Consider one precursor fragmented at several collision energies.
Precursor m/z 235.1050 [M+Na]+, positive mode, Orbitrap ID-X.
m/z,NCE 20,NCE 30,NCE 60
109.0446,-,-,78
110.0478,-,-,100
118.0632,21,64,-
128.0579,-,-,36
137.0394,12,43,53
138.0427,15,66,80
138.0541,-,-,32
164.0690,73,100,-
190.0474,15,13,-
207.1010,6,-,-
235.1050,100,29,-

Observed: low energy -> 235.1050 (C10H16N2NaO3+) base peak; high energy -> 110.0478 (C5H6N2O+) base peak.
formula: C10H16N2O3
smiles: CCNC(=O)N1C2CCC(C2)C1C(=O)O
